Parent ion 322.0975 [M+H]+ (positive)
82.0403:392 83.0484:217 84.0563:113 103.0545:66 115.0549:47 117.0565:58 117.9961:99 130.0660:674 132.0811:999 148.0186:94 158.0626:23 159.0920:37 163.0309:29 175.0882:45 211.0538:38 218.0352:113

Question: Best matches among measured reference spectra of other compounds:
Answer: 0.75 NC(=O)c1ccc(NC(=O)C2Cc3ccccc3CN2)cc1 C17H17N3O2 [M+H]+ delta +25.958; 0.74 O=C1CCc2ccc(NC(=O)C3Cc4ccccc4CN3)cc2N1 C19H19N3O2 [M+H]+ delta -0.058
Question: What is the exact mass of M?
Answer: 321.0896
Question: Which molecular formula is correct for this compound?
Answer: C13H15N5O3S
Question: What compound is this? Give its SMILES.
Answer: Cn1nncc1S(=O)(=O)N1Cc2ccccc2CC1C(N)=O
Question: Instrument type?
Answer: Bruker timsTOF Pro 2
Question: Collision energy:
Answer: 40 eV
Question: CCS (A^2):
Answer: 168.3
